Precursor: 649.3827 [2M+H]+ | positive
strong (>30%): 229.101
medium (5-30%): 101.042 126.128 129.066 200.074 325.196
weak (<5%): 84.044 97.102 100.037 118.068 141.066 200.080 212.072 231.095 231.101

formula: C17H28N2O2S
smiles: O=C(NC1CCSCC1)C1CC(=O)N(C2CCCCCC2)C1
name: 1-cycloheptyl-5-oxo-N-(thian-4-yl)pyrrolidine-3-carboxamide
instrument: Bruker timsTOF Pro 2
collision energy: 60 eV
ccs: 267.6
